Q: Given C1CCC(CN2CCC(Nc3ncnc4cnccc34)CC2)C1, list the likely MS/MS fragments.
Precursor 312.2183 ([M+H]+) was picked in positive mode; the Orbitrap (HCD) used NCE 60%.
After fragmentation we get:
major: m/z 55.054 [C4H7+], 98.096 [C6H12N+]
moderate: m/z 44.049 [C2H6N+], 56.049 [C3H6N+], 67.054 [C5H7+], 70.065 [C4H8N+], 81.070 [C6H9+], 83.085 [C6H11+], 84.080 [C5H10N+], 159.066 [C8H7N4+], 166.159 [C11H20N+], 185.082 [C10H9N4+], 213.113 [C12H13N4+]
minor: m/z 42.034 [C2H4N+], 69.070 [C5H9+], 82.065 [C5H8N+], 86.096 [C5H12N+], 96.080 [C6H10N+], 112.112 [C7H14N+], 147.066 [C7H7N4+]
